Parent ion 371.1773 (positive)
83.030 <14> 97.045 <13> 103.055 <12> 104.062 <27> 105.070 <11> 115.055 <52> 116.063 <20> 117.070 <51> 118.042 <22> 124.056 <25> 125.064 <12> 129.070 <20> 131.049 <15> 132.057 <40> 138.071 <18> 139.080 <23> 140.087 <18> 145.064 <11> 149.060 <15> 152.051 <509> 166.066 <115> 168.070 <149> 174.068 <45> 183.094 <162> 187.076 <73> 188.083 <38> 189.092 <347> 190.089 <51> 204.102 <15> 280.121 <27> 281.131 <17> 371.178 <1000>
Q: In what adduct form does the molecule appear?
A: [M+H]+
Q: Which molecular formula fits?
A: C21H23FN2O3
Q: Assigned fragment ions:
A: 189.092 C12H13O2+; 183.094 C9H12FN2O+; 168.070 C8H9FN2O+; 166.066 C9H9FNO+; 152.051 C8H7FNO+
Q: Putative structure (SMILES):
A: CN(C)c1ccc(C(=O)NC(c2ccc3c(c2)OCCO3)C2CC2)c(F)c1
Q: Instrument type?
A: Bruker timsTOF Pro 2
Q: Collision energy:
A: stepped 20/40/60 eV
Q: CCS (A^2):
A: 272.5
